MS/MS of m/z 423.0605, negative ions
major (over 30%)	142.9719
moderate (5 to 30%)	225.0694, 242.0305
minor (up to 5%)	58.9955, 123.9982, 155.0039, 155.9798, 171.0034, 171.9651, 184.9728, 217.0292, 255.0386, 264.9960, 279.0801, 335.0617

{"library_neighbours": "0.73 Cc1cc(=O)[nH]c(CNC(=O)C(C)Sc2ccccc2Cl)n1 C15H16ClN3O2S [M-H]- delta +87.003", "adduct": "[M-H]-", "candidate_formulas": "C25H13FN2O2S (-0.9 ppm), C19H21ClN2O3S2 (-1.0 ppm), C15H21Cl2F3O6 (+2.5 ppm); 148 CHNOPSFCl formulas within 5 ppm", "formula": "C19H21ClN2O3S2", "smiles": "CC(Sc1ccc(Cl)cc1)C(=O)Nc1ccc(S(=O)(=O)N2CCCC2)cc1", "instrument": "Orbitrap ID-X", "collision_energy": "45% (normalized)"}
